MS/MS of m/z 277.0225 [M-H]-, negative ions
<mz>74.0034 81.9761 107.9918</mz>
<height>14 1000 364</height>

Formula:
C11H10N4OS2
Precursor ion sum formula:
C11H9N4OS2-
Q: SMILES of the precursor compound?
CCCc1nnc(NC(=O)c2sccc2C#N)s1
Which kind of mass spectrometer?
Bruker timsTOF Pro 2
Energy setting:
60 eV
CCS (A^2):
164.5
